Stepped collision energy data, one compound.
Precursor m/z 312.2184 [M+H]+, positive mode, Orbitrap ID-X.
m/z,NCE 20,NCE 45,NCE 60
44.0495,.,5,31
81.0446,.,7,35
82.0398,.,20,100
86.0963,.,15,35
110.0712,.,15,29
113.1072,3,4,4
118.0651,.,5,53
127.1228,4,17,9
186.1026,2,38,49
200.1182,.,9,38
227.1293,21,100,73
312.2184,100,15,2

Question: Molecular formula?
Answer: C18H25N5
Question: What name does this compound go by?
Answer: 6-methyl-3-(3-methylphenyl)-5-(4-propylpiperazin-1-yl)-1,2,4-triazine
Question: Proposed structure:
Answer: CCCN1CCN(c2nc(-c3cccc(C)c3)nnc2C)CC1
